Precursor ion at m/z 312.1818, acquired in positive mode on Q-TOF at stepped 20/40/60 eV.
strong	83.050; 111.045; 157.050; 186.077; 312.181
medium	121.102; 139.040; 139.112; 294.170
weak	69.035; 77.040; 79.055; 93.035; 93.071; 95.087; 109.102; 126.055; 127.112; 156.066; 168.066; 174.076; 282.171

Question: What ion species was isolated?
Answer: [M+H]+
Question: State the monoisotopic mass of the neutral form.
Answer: 311.1733
Question: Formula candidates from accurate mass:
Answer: C14H22FN5O2 (-4.0 ppm), C16H25NO5 (+4.0 ppm), C13H27ClFN3O2 (-9.8 ppm); 20 CHNOPSFCl formulas within 10 ppm
Question: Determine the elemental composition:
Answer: C16H25NO5
Question: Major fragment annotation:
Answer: 294.170 C16H24NO4+; 186.077 C8H12NO4+; 157.050 C7H9O4+; 139.112 C9H15O+; 139.040 C7H7O3+; 121.102 C9H13+; 111.045 C6H7O2+; 83.050 C5H7O+
Question: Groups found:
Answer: amide; alcohol
Question: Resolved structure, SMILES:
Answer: CC1(CNC(=O)C2=CC(O)C(O)C(O)C2)CCOC1C1CC1
Question: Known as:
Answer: (3R,4S,5R)-N-[(2-cyclopropyl-3-methyloxolan-3-yl)methyl]-3,4,5-trihydroxycyclohex-1-ene-1-carboxamide
